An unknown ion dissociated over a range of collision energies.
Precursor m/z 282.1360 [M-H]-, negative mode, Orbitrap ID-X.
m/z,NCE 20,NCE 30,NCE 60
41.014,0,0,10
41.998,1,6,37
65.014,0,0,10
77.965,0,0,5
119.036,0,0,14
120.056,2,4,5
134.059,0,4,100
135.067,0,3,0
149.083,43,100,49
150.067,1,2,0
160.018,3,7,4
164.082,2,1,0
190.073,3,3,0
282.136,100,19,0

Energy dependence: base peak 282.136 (C15H16N5O-) at low CE -> 134.059 (C6H6N4-) at high CE.
Which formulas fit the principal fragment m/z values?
149.083 C7H9N4-, 134.059 C6H6N4-, 119.036 C5H3N4-, 41.998 CNO-
What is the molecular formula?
C15H17N5O
Write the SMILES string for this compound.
CCc1nn(C)c2n[nH]c(NC(=O)c3ccc(C)cc3)c12
